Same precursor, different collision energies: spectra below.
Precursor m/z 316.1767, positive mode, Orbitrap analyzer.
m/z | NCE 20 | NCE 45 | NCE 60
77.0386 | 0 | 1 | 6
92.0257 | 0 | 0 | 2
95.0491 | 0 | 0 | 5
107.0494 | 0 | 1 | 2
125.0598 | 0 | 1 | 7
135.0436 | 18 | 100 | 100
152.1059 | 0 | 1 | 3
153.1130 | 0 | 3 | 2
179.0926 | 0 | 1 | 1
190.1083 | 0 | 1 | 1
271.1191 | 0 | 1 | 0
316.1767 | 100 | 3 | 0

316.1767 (C16H22N5O2+) dominates at low energy and 135.0436 (C8H7O2+) at high energy.
ADDUCT: [M+H]+
FRAGMENTS: 135.0436 C8H7O2+
FORMULA: C16H21N5O2
SMILES: COc1ccc(C(=O)Nc2cnc(N(C)C)nc2N(C)C)cc1
